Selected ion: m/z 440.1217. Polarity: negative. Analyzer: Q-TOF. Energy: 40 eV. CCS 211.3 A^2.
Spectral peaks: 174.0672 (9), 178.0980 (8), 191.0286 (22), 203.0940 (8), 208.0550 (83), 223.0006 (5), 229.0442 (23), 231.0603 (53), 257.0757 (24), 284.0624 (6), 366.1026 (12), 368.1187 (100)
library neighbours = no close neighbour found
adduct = [M-H]-
candidate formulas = C21H23N5O2S2 (-0.8 ppm), C12H29ClN3O10P (+2.4 ppm), C15H25FN3O9P (-5.1 ppm), C19H22F2N3O5P (+5.6 ppm), C16H29ClN3O5PS (+8.1 ppm); 247 CHNOPSFCl formulas within 10 ppm
formula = C21H23N5O2S2
fragments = 231.0603 C12H11N2OS-, 229.0442 C12H9N2OS-, 223.0006 C9H7N2OS2-, 208.0550 C9H10N3OS-, 191.0286 C9H7N2OS-, 178.0980 C9H12N3O-
smiles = n1(C)nc(C)cc1N1CCC(Sc2nc3sc4c(c3c(=O)n2CC=C)CCC4)C1=O
